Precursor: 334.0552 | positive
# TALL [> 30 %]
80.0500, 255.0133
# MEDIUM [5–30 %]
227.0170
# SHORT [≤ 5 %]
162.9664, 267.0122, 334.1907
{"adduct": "[M+H]+", "formula": "C15H16BrN3O", "fragments": "267.0122 C11H12BrN2O+, 255.0133 C10H12BrN2O+, 227.0170 C9H12BrN2+, 80.0500 C5H6N+", "smiles": "c1c[nH]cc1CN1CCNC(=O)C1c1ccccc1Br", "name": "3-(2-bromophenyl)-4-[(1H-pyrrol-3-yl)methyl]piperazin-2-one", "instrument": "Bruker timsTOF Pro 2", "collision_energy": "20 eV", "ccs": "162.1"}
